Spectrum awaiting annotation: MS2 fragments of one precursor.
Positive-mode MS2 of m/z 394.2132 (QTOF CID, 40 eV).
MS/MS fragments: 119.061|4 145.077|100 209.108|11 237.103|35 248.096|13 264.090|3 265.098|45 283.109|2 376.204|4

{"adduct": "[M+H]+", "neutral_mass": "393.2052", "fragments": "265.098 C16H13N2O2+; 248.096 C16H12N2O+; 237.103 C15H13N2O+; 209.108 C14H13N2+; 145.077 C9H9N2+", "formula": "C23H27N3O3", "rdbe": "12", "smiles": "Cc1ccc2nc(COc3cccc(C(=O)N4CCCC4C(C)(C)O)c3)cn2c1"}
